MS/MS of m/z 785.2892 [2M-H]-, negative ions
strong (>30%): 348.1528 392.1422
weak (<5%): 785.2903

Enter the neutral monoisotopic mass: 393.1489
Proposed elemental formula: C22H20FN3O3
Instrument: Bruker timsTOF Pro 2
Collision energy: 20 eV
CCS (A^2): 279.9
